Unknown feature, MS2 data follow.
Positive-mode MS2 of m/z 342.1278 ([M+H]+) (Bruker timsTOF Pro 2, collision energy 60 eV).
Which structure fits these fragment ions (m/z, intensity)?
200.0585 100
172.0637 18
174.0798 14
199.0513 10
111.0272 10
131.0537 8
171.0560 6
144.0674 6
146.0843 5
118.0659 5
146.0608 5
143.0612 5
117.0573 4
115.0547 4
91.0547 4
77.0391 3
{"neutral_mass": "341.1198", "precursor_ion": "C18H20N3O2S+", "formula": "C18H19N3O2S", "groups": "amide, methoxy, benzene ring, thiophene, pyrazole", "smiles": "c1(CCNC(=O)c2cn(C)nc2-c2ccccc2OC)cccs1"}
